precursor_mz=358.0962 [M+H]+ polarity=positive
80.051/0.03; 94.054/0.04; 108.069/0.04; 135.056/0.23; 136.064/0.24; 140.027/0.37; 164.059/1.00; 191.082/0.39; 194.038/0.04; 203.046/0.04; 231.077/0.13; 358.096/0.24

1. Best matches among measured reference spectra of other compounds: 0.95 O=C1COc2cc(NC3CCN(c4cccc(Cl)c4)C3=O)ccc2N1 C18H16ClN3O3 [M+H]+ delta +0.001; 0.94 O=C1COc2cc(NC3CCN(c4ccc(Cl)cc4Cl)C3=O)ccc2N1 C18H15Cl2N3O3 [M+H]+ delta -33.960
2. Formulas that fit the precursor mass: C10H14F3N5O6 (-1.9 ppm), C18H16ClN3O3 (+2.5 ppm), C16H18ClF2N3S (+3.1 ppm), C15H20Cl2F3NO (+4.3 ppm), C12H14F2N7O2P (-7.1 ppm); 101 CHNOPSFCl formulas within 10 ppm
3. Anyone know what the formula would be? C18H16ClN3O3
4. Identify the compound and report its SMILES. O=C1COc2cc(NC3CCN(c4ccc(Cl)cc4)C3=O)ccc2N1
5. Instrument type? Bruker timsTOF Pro 2
6. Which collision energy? stepped 20/40/60 eV
7. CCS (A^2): 192.0
